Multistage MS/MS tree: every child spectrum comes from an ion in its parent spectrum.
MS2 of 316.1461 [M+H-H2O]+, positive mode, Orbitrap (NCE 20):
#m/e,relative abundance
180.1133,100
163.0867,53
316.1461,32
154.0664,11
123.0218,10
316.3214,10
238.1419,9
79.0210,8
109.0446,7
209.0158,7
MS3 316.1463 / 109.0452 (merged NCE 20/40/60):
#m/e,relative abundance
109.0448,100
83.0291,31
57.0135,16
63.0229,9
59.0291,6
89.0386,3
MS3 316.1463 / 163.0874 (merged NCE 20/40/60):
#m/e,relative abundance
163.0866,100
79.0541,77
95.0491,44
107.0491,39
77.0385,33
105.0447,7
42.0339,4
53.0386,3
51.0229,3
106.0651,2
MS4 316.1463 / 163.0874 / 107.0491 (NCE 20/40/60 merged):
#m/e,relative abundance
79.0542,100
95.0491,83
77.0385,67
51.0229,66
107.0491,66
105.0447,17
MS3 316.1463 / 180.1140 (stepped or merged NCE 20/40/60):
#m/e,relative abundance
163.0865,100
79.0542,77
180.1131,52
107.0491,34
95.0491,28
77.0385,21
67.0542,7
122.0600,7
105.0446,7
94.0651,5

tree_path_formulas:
C17H19FN3O2+, minus C10H13N3O2 gives C7H6F+
FORMULA	C17H20FN3O3
SMILES	C1C(c2nc(C)no2)CC(O)C1CNC(=O)Cc1ccc(F)cc1
